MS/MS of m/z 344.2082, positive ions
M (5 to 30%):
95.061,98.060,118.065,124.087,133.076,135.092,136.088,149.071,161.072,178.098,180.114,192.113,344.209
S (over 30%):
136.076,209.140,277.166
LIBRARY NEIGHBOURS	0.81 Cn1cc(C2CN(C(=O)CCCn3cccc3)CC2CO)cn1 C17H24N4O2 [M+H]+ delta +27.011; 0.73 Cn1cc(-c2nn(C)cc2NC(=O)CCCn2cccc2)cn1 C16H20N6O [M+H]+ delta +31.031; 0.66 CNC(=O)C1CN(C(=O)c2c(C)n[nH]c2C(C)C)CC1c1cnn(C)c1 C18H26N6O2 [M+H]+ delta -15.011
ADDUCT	[M+H]+
CANDIDATE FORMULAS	C18H25N5O2 (+0.3 ppm), C15H31F2NO3S (+4.8 ppm), C10H30ClN9S (-7.0 ppm), C14H31ClFN3O3 (-8.4 ppm); 27 CHNOPSFCl formulas within 10 ppm
FORMULA	C18H25N5O2
FRAGMENTS	277.166 C14H21N4O2+, 209.140 C10H17N4O+, 136.076 C8H10NO+
SMILES	CNC(=O)C1CN(C(=O)CCCn2cccc2)CC1c1cnn(C)c1
NAME	(3R,4S)-N-methyl-4-(1-methyl-1H-pyrazol-4-yl)-1-[4-(1H-pyrrol-1-yl)butanoyl]pyrrolidine-3-carboxamide
INSTRUMENT	Bruker timsTOF Pro 2
COLLISION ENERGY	20/40/60 eV combined
CCS	183.4
